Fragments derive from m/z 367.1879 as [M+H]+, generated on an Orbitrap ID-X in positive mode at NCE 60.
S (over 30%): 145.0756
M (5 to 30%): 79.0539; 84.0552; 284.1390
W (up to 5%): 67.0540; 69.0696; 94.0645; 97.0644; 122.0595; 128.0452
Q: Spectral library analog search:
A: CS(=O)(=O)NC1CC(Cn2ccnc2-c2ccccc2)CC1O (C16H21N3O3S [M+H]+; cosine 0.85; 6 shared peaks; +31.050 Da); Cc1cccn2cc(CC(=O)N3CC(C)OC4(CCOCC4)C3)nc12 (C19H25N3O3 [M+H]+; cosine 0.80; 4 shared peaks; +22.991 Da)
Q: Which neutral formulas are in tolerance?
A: C19H22N6O2 (+0.5 ppm), C17H35O2PS2 (-2.7 ppm), C14H22F4N6O (+4.1 ppm); 31 CHNOPSFCl formulas within 5 ppm
Q: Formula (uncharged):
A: C19H22N6O2
Q: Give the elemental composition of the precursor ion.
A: C19H23N6O2+
Q: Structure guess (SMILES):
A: Cn1ncnc1C(=O)NC1CC(Cn2ccnc2-c2ccccc2)CC1O
